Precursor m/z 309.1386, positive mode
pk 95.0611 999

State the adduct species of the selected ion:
[M+H]+
Which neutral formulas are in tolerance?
C15H26Cl2O2 (+1.1 ppm), C11H21FN4O3S (-1.7 ppm), C8H19F3N4O5 (+1.8 ppm), C14H20N4O2S (+2.0 ppm), C17H22FO2P (-9.2 ppm); 35 CHNOPSFCl formulas within 10 ppm
Q: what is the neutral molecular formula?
C14H20N4O2S
Assign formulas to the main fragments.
95.0611 C5H7N2+
Structure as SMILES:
CN(C)S(=O)(=O)c1ccccc1CNCc1cnn(C)c1
Which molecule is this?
N,N-dimethyl-2-({[(1-methyl-1H-pyrazol-4-yl)methyl]amino}methyl)benzene-1-sulfonamide
Instrument:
Bruker timsTOF Pro 2
Energy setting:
40 eV
CCS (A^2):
170.8
